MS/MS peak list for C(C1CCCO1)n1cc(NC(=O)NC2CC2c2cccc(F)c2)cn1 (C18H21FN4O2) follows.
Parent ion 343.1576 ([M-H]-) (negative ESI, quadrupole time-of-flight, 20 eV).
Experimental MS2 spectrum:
peakList <- data.frame(mz = c(108.0197, 148.0577, 150.0730, 166.1037, 176.0520, 176.0609, 192.0781, 193.0750, 316.1471, 343.1590),
  intensity = c(50, 22, 100, 7, 16, 4, 46, 2, 3, 30))
CCS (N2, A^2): 197.4
